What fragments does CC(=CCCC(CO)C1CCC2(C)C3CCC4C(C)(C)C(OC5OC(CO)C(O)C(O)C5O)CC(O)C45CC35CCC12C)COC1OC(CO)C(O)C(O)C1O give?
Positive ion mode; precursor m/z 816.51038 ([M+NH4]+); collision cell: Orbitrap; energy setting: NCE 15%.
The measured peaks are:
big peaks, > 30 % at m/z 421.34634 [C30H45O+] 439.35693 [C30H47O2+].
mid-size peaks, 5–30 % at m/z 325.11255 403.33554 [C30H43+] 457.36682 [C30H49O3+] 601.41016 [C36H57O7+].
small peaks, ≤ 5 % at m/z 107.08471 [C8H11+] 583.39954 [C36H55O6+].
